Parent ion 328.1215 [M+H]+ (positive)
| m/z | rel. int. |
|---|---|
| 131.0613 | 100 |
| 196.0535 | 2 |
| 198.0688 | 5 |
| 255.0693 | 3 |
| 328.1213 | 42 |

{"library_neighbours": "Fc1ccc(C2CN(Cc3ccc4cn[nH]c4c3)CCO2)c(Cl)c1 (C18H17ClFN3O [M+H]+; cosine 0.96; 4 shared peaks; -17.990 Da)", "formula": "C18H18ClN3O", "precursor_ion": "C18H19ClN3O+", "smiles": "Clc1ccc(C2CN(Cc3ccc4cn[nH]c4c3)CCO2)cc1", "name": "6-{[2-(4-chlorophenyl)morpholin-4-yl]methyl}-1H-indazole", "instrument": "Bruker timsTOF Pro 2", "collision_energy": "20 eV", "ccs": "184.2"}
